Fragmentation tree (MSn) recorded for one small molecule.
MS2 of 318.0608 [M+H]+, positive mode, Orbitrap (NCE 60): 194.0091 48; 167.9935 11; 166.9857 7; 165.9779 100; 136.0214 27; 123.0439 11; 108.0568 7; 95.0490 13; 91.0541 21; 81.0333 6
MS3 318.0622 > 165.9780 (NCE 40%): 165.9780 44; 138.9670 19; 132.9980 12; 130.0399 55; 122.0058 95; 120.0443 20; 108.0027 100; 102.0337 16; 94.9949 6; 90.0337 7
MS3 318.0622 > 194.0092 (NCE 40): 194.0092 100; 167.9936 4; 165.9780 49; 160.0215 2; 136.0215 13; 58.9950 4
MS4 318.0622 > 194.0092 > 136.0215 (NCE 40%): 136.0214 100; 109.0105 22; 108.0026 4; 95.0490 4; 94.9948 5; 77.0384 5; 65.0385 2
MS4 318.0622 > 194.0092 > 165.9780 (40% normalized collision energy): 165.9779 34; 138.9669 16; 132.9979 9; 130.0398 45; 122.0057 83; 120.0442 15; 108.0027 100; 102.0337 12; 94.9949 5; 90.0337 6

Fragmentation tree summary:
C16H16NO2S2+ -(C9H12O2)-> C7H4NS2+
C16H16NO2S2+ -(C7H8O2)-> C9H8NS2+ -(C2H2S)-> C7H6NS+
C16H16NO2S2+ -(C7H8O2)-> C9H8NS2+ -(C2H4)-> C7H4NS2+
formula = C16H15NO2S2
smiles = c1(OCCSc2nc3ccccc3s2)ccc(OC)cc1
